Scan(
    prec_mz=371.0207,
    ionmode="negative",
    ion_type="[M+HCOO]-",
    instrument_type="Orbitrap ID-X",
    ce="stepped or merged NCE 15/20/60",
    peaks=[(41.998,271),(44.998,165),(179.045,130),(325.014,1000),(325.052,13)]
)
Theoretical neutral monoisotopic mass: 326.0225. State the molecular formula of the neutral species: C14H12Cl2N2O3. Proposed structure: O=C(NCCNC(=O)c1ccc(Cl)cc1Cl)c1ccco1.
